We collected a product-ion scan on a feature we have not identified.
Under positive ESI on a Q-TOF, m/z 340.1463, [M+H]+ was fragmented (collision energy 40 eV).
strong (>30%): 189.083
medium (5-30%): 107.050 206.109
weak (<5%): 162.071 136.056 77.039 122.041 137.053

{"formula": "C19H18FN3O2", "smiles": "O=C(Cc1ccccc1O)NCCc1ccn(-c2ccc(F)cc2)n1"}
